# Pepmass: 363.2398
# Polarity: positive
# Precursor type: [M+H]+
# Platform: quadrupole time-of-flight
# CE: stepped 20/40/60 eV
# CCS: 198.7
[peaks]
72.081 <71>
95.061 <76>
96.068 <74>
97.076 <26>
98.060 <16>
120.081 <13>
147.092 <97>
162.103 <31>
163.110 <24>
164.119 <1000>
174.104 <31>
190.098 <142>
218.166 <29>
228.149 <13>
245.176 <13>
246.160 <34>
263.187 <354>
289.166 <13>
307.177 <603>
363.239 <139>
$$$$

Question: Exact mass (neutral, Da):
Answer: 362.2318
Question: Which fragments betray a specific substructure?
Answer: 72.081 = valine immonium
Question: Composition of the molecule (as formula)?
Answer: C19H30N4O3
Question: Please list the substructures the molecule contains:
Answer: amide; aniline nitrogen; carbamate; pyridine; pyrrolidine
Question: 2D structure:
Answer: CC(C)C(NC(=O)OC(C)(C)C)C(=O)Nc1ccc(N2CCCC2)cn1
